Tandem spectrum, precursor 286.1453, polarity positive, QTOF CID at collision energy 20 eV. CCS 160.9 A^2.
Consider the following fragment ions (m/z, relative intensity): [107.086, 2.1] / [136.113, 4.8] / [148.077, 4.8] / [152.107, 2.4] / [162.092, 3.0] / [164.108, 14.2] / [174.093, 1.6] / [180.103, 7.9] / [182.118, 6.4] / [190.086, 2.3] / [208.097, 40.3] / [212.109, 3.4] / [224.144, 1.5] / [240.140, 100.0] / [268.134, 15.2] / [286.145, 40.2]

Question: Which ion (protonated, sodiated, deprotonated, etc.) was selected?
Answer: [M+H-H2O]+
Question: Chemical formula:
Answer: C14H22FNO5
Question: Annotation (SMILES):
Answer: O=C(OCCCF)N1CCCC(O)(C2(C(=O)O)CCC2)C1
Question: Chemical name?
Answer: 1-{1-[(3-fluoropropoxy)carbonyl]-3-hydroxypiperidin-3-yl}cyclobutane-1-carboxylic acid
